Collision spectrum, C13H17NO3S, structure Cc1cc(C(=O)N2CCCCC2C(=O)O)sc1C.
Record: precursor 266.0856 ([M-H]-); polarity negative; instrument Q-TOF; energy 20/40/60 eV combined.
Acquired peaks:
# over 30%
266.085, 222.096, 111.027
# 5 to 30%
220.080, 168.049, 110.061, 96.004
# up to 5%
123.027, 70.996
